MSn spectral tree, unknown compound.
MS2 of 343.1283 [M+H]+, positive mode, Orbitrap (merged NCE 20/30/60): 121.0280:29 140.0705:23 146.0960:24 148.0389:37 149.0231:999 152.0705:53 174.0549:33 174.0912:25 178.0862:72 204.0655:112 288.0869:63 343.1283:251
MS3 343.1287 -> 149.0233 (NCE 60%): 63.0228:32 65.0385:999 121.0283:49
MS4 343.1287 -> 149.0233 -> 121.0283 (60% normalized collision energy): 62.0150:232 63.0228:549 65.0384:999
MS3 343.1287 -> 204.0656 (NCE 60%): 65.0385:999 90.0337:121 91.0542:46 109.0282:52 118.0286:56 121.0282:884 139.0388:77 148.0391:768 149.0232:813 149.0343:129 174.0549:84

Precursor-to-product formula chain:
C18H19N2O5+ -(C10H14N2O2)-> C8H5O3+ -(CO)-> C7H5O2+
C18H19N2O5+ -(C7H9NO2)-> C11H10NO3+
{"formula": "C18H18N2O5", "smiles": "Cc1cc(OC2CN(C(=O)c3ccc4c(c3)OCO4)C2)cc(=O)n1C"}
